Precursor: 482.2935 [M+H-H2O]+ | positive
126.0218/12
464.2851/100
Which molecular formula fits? C26H45NO6S. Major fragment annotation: 464.2851 C26H42NO4S+; 126.0218 C2H8NO3S+. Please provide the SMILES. CC(CCC(=O)NCCS(=O)(=O)O)C1CCC2C3C(O)CC4CC(O)CCC4(C)C3CCC12C. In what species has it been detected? Homo sapiens. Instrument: Orbitrap ID-X. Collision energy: NCE 15%.
